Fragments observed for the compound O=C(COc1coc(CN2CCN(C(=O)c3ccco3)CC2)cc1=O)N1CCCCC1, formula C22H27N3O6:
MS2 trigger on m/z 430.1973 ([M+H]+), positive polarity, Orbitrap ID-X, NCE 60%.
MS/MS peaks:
95.012;999 109.075;151 111.044;113 138.054;554 164.070;511 178.073;123 193.097;207 204.089;272
